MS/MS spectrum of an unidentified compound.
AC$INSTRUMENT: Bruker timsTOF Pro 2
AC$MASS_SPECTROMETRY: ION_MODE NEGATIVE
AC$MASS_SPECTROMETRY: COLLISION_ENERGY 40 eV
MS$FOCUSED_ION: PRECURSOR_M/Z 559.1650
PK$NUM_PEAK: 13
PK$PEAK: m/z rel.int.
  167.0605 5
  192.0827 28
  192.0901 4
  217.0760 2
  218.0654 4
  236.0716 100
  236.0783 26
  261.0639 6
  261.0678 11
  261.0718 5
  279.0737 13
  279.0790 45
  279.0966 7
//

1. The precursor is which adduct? [2M-H]-
2. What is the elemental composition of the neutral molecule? C13H13FN2O4
3. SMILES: NC(=O)C(NC(=O)C1CC1C(=O)O)c1ccc(F)cc1
